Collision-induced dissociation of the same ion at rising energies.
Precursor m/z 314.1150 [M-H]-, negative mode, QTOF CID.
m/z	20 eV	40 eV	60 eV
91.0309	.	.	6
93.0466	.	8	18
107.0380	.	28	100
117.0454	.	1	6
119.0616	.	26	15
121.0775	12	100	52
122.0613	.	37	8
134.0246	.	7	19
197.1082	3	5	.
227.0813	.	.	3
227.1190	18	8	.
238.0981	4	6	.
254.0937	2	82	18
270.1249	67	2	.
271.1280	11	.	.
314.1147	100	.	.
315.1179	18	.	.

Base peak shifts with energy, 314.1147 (C16H16N3O4-) first, then 107.0380 (C6H5NO-) at the top of the ramp.
FORMULA: C16H17N3O4
SMILES: COc1cc(NC(=O)c2n[nH]c3c2CCCC3)ccc1C(=O)O
NAME: 2-methoxy-4-(4,5,6,7-tetrahydro-1H-indazole-3-amido)benzoic acid
